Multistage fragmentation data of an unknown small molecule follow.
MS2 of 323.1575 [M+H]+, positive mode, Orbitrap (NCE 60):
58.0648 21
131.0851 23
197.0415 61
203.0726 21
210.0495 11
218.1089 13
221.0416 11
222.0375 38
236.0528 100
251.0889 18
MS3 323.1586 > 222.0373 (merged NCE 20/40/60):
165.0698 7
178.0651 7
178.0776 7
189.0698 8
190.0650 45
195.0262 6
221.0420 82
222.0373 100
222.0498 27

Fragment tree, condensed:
C20H23N2S+ -(C6H15N)-> C14H8NS+
{"formula": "C20H22N2S", "smiles": "CN(C)CCCC1c2ccccc2Sc2ccccc2C1C#N"}
